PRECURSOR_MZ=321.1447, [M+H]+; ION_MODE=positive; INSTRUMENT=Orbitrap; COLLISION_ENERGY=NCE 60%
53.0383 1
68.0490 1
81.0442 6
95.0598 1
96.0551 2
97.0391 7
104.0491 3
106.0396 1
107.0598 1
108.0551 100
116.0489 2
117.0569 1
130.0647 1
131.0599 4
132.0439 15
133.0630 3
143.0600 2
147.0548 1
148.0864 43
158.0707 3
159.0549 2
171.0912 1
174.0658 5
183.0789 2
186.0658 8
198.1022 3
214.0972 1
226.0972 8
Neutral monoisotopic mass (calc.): 320.1386
Formulas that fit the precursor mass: C22H18F2 (-0.7 ppm), C17H16N6O (-3.5 ppm), C9H23ClF2N6S (+4.0 ppm), C19H19F3O (-4.3 ppm); 25 CHNOPSFCl formulas within 5 ppm
Top-ranked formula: C17H16N6O
Which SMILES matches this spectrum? O=c1ccc(-c2ccncc2)nn1CC1CN(c2ncccn2)C1
Assigned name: 6-(pyridin-4-yl)-2-{[1-(pyrimidin-2-yl)azetidin-3-yl]methyl}-2,3-dihydropyridazin-3-one
